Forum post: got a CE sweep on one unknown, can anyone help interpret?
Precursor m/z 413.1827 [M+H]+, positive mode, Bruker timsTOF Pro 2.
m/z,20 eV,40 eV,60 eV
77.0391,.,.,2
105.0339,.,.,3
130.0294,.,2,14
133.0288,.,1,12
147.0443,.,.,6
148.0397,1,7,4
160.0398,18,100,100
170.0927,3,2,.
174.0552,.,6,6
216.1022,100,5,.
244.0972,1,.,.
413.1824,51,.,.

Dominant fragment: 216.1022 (C13H14NO2+) at low energy, 160.0398 (C9H6NO2+) at high energy.
1. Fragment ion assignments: 216.1022 C13H14NO2+; 160.0398 C9H6NO2+; 133.0288 C8H5O2+; 130.0294 C8H4NO+
2. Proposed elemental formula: C21H24N4O5
3. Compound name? 8-[2-(1,3-dioxo-2,3-dihydro-1H-isoindol-2-yl)-4-methylpentanoyl]-1,3,8-triazaspiro[4.5]decane-2,4-dione
4. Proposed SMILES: CC(C)CC(C(=O)N1CCC2(CC1)NC(=O)NC2=O)N1C(=O)c2ccccc2C1=O
